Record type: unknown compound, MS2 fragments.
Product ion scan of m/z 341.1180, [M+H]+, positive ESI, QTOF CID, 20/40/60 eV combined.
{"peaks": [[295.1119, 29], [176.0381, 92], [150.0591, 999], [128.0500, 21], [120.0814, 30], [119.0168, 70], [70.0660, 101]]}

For [M+H]+ the neutral molecule weighs 341.1180 - 1.0073 = 340.1107.
82 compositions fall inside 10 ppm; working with C15H20N2O5S (+4.2 ppm; RDBE 7).
Reading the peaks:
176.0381 C6H10NO3S+, loss of C9H11NO2
150.0591 C5H12NO2S+, loss of C10H9NO3
120.0814 C8H10N+, loss of C7H11NO5S; phenylalanine immonium
119.0168 C4H7O2S+, loss of C11H14N2O3
70.0660 C4H8N+, loss of C11H13NO5S
Note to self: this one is CN(C(=O)NC(Cc1ccccc1)C(=O)O)C1CCS(=O)(=O)C1, C15H20N2O5S.
